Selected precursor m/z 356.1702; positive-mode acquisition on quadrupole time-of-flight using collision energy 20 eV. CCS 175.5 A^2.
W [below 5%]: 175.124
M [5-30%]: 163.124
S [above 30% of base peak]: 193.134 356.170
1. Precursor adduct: [M+H]+
2. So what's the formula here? C16H20F3N5O
3. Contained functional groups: imidazole, pyrimidine, trifluoromethyl
4. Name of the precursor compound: N-[(1-ethyl-1H-imidazol-2-yl)(oxan-4-yl)methyl]-4-(trifluoromethyl)pyrimidin-2-amine
5. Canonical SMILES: CCn1ccnc1C(Nc1nccc(C(F)(F)F)n1)C1CCOCC1
